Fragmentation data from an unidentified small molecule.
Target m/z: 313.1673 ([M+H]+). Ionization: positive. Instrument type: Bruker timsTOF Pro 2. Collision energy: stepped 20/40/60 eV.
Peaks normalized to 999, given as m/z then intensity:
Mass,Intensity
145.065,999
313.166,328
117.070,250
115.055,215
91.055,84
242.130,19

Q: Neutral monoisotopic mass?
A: 312.1586
Q: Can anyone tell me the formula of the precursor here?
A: C17H21N4O2+
Q: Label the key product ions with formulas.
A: 145.065 C10H9O+; 117.070 C9H9+; 115.055 C9H7+
Q: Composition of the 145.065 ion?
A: C10H9O+
Q: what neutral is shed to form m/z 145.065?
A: C7H12N4O
Q: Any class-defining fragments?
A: 91.055 = benzyl/tropylium
Q: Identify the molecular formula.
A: C17H20N4O2
Q: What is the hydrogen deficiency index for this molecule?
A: 10
Q: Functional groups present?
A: amide; benzene ring; morpholine
Q: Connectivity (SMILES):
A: Cc1n[nH]c(C2CN(C(=O)c3ccc4c(c3)CCC4)CCO2)n1
